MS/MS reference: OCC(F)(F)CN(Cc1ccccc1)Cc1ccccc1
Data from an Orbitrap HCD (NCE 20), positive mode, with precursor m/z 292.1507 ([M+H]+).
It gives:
Major, >30% | 91.054 [C7H7+]
Moderate, 5-30% | 124.057 [C4H8F2NO+],181.101 [C14H13+],200.088 [C10H12F2NO+],292.151 [C17H20F2NO+]
